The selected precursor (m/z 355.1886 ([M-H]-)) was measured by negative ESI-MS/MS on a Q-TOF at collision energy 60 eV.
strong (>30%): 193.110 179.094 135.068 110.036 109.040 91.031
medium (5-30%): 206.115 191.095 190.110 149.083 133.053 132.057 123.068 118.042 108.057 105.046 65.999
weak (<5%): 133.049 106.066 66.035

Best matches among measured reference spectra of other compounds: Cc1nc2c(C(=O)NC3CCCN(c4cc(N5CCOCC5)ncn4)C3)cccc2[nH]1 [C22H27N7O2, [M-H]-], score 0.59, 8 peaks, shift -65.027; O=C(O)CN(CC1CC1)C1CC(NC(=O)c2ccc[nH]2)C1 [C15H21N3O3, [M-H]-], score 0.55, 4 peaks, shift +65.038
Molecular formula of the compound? C18H24N6O2
Which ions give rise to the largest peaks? 193.110 C9H13N4O-; 179.094 C8H11N4O-; 135.068 C6H7N4-; 109.040 C5H5N2O-; 91.031 C5H3N2-
Structure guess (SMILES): O=C(NC1CCCN(c2cc(N3CCOCC3)ncn2)C1)c1ccc[nH]1
